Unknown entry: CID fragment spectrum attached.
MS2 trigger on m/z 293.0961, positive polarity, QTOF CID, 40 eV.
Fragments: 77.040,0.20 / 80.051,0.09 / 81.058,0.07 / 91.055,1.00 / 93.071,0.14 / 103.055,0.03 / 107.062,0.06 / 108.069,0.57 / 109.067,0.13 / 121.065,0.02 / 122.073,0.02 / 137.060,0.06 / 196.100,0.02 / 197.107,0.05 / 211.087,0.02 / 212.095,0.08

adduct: [M+H]+
formula: C14H16N2O3S
smiles: COc1ccc(C)cc1S(=O)(=O)Nc1ncccc1C
name: 2-methoxy-5-methyl-N-(3-methylpyridin-2-yl)benzene-1-sulfonamide
